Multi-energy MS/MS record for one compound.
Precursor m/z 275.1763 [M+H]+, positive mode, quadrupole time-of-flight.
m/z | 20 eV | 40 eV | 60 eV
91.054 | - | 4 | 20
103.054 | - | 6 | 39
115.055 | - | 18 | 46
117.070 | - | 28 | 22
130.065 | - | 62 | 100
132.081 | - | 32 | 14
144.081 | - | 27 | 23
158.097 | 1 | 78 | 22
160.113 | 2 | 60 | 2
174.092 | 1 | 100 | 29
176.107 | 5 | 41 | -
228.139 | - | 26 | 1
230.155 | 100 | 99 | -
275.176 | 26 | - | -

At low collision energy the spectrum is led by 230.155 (C15H20NO+); at high energy, 130.065 (C9H8N+) takes over.
Give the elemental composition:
C16H22N2O2
Propose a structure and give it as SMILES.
NC(=O)C1Cc2ccccc2CN1CCOC1CCC1
